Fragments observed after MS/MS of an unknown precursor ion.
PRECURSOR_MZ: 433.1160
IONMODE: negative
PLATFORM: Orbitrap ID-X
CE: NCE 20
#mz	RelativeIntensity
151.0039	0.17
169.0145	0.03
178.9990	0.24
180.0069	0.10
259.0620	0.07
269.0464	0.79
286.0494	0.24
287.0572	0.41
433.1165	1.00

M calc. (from [M-H]-): 433.1160 + 1.0073 = 434.1233 Da
5 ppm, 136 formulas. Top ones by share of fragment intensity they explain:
C16H24Cl2N6O4 -0.8 ppm, 100%
C22H18N4O6 +1.5 ppm, 100%
C21H22O10 +4.6 ppm, 100%
Result: C21H22O10 (+4.6 ppm, RDBE 11). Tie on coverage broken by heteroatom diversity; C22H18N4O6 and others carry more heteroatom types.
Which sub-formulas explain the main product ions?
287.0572 C15H11O6-, loss of an anhydro-deoxyhexose (C6H10O4)
286.0494 C15H10O6-, loss of C6H11O4
269.0464 C15H9O5-, loss of C6H12O5
259.0620 C14H11O5-, loss of C7H10O5
180.0069 C8H4O5-, loss of C13H17O5
178.9990 C8H3O5-, loss of C13H18O5
169.0145 C7H5O5-, loss of C14H16O5
151.0039 C7H3O4-, loss of C14H18O6
Proposed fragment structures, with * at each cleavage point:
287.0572 *OC1C(=O)c2c(O)cc(O)cc2OC1c1ccc(O)cc1
286.0494 *OC1C(=O)c2c(O)cc(O)cc2OC1c1ccc(O)cc1
269.0464 *C1C(=O)c2c(O)cc(O)cc2OC1c1ccc(O)cc1
259.0620 *C(=O)c1c(O)cc(O)cc1OC(*)c1ccc(O)cc1
Natural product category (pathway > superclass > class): Shikimates and Phenylpropanoids / Flavonoids
Compound: Isoengeletin. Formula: C21H22O10. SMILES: CC1OC(OC2C(=O)c3c(O)cc(O)cc3OC2c2ccc(O)cc2)C(O)C(O)C1O.
Without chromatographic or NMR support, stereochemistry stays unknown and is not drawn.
